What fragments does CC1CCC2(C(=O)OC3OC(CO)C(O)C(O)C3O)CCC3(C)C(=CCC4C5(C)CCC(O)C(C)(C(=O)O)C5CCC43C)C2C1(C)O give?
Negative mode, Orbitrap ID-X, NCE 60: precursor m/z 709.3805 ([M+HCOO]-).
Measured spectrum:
501.3209 464
483.3104 522
439.3198 999
421.3096 613
379.3000 208
113.0244 169
101.0241 268
89.0241 247
71.0499 458
71.0135 424
60.9927 267
59.0135 897
